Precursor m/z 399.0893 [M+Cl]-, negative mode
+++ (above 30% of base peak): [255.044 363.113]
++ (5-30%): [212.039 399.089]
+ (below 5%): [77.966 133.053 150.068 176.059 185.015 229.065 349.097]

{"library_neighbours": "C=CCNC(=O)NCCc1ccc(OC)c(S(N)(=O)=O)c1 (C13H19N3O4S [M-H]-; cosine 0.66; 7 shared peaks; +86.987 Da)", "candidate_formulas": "C16H20N4O4S (-1.7 ppm), C12H22F2O10 (+4.9 ppm), C11H26FN2O6PS (-9.4 ppm); 113 CHNOPSFCl formulas within 10 ppm", "formula": "C16H20N4O4S", "smiles": "COc1ccc(CCNC(=O)NCc2cccnc2)cc1S(N)(=O)=O", "instrument": "Bruker timsTOF Pro 2", "collision_energy": "stepped 20/40/60 eV", "ccs": "185.9"}
